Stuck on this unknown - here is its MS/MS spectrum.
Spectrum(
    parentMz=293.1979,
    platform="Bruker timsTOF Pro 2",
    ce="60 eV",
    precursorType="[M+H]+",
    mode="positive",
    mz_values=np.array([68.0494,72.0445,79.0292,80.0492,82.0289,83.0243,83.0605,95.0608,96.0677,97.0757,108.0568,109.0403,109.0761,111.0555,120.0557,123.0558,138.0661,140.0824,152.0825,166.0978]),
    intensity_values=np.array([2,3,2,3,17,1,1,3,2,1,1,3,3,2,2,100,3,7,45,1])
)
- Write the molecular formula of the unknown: C15H24N4O2
- Substructures: amide, methoxy, aniline nitrogen, pyrimidine
- Proposed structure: COc1nc(C)cc(NCCC(=O)NC2CCCCC2)n1
